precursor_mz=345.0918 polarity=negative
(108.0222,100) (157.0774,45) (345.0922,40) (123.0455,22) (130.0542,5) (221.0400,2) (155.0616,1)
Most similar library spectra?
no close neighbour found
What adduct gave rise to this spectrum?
[M-H]-
Which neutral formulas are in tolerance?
C25H14O2 (-0.9 ppm), C17H18N2O4S (+1.0 ppm), C16H21Cl2FN2O (-7.0 ppm), C9H16F6N2O5 (+7.9 ppm); 93 CHNOPSFCl formulas within 10 ppm
Which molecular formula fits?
C17H18N2O4S
Give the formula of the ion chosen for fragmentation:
C17H17N2O4S-
Which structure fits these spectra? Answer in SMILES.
COc1ccc(OCCS(=O)(=O)Nc2ccc(CC#N)cc2)cc1
Instrument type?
Bruker timsTOF Pro 2
Collision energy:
20/40/60 eV combined
CCS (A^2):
182.6
